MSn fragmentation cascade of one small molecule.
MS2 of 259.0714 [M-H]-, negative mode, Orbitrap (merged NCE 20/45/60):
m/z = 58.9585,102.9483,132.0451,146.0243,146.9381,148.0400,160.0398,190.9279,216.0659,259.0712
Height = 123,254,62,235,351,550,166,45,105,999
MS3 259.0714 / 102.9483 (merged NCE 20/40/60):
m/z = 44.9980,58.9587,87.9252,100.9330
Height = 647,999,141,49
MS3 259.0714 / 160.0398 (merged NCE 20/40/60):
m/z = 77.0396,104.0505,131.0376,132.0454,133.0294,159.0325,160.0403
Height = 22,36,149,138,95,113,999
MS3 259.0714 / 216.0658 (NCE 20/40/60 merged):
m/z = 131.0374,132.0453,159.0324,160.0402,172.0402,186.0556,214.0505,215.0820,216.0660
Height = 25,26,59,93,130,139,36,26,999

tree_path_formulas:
C13H11N2O4-, minus C4H5NO2 gives C9H6NO2-
C13H11N2O4-, minus CHNO gives C12H10NO3-
Question: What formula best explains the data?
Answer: C13H12N2O4
Question: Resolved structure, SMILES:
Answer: O=C1CCC(N2Cc3cc(O)ccc3C2=O)C(=O)N1
